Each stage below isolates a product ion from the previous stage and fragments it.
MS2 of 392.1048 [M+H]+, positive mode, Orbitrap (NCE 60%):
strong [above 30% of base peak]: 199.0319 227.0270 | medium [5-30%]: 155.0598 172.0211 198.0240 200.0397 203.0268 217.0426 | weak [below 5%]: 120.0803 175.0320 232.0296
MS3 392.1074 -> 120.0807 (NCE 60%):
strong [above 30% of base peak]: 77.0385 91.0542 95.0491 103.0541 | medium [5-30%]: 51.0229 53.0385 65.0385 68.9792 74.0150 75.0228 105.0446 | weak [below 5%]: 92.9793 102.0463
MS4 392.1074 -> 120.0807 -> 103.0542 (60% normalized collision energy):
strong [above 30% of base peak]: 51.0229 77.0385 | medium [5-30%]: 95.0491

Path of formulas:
C21H18N3O3S+ -(C13H8N2O3S)-> C8H10N+ -(H3N)-> C8H7+
Provide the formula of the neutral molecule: C21H17N3O3S
Predicted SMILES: O=C(NC(Cc1ccccc1)C(=O)O)c1ccc2nc(-n3cccc3)sc2c1
